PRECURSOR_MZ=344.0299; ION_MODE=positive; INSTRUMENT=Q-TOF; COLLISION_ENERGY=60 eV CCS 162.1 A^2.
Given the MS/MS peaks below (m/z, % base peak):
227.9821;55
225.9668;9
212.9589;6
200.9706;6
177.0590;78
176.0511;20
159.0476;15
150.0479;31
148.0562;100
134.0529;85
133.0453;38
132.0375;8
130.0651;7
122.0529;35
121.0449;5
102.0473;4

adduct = [M+H]+
neutral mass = 343.0219
formula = C14H15BrFNO3
fragments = 177.0590 C10H8FNO+; 148.0562 C9H7FN+; 134.0529 C9H7F+
smiles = CC(C)(C(=O)O)C(=O)N1CCc2cc(F)cc(Br)c2C1
name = 3-(8-bromo-6-fluoro-1,2,3,4-tetrahydroisoquinolin-2-yl)-2,2-dimethyl-3-oxopropanoic acid
